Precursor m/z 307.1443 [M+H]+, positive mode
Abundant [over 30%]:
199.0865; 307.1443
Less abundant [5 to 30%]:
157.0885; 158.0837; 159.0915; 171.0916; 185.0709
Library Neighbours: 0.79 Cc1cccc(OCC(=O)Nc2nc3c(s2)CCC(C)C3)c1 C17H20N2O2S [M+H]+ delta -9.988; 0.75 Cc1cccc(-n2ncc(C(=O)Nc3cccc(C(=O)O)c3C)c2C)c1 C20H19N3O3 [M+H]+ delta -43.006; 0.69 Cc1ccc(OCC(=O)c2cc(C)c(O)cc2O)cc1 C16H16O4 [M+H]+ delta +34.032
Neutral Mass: 306.1368
Formula: C19H18N2O2
Fragments: 199.0865 C12H11N2O+, 185.0709 C11H9N2O+, 171.0916 C11H11N2+
Rdbe: 12
Smiles: c12ccc(C)nc1cccc2NC(=O)COc1cccc(C)c1
Instrument: Orbitrap ID-X
Collision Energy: merged NCE 20/45/60
